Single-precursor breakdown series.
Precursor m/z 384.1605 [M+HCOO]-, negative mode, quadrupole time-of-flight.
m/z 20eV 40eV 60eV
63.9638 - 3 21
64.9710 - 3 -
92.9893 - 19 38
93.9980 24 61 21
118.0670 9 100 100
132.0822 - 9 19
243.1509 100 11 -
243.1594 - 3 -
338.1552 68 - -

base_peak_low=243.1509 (C15H19N2O-); base_peak_high=118.0670 (C8H8N-)
Formula	C16H25N3O3S
Smiles	CNS(=O)(=O)Cc1ccc(CNC(=O)NC2CCCCC2)cc1
